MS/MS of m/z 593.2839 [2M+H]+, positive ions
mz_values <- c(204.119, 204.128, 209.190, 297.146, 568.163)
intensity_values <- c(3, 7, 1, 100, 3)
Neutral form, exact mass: 296.1386. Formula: C15H16N6O. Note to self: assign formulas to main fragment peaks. 297.146 C15H17N6O+. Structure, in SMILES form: O=C(c1cc[nH]c1)N1CCC(Nc2ccc3nccn3n2)C1. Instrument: Bruker timsTOF Pro 2. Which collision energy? stepped 20/40/60 eV. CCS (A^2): 283.3.
